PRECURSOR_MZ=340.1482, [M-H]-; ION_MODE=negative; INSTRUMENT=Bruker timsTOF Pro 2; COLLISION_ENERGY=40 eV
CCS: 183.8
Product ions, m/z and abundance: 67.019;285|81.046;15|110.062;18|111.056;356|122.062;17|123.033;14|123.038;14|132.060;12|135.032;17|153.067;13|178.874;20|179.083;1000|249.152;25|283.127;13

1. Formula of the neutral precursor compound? C16H21F2N3O3
2. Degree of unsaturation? 7
3. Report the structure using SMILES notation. C1(NC(=O)N2CCN(C(=O)c3ccco3)CC2)CCC(F)(F)CC1
